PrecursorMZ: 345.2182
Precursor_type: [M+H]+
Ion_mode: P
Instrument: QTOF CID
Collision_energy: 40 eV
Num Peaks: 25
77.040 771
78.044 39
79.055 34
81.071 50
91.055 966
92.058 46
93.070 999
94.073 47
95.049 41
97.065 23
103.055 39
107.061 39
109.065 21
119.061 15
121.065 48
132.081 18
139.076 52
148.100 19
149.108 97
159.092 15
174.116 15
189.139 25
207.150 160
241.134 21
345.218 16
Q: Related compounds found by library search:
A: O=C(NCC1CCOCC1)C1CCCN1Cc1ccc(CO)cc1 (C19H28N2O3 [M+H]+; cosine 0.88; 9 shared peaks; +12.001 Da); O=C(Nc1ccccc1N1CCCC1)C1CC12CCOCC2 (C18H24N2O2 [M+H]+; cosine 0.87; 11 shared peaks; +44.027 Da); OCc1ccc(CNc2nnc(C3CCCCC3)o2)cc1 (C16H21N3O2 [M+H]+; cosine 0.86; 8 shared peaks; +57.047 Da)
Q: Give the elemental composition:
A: C20H28N2O3
Q: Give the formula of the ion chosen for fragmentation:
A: C20H29N2O3+
Q: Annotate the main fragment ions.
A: 207.150 C12H19N2O+, 149.108 C9H13N2+, 139.076 C8H11O2+, 121.065 C8H9O+, 93.070 C7H9+, 91.055 C7H7+, 81.071 C6H9+, 77.040 C6H5+
Q: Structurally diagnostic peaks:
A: 77.040 = phenyl
Q: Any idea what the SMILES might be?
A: CC1CN(c2ccccc2NC(=O)C2CC23CCOCC3)CC(C)O1
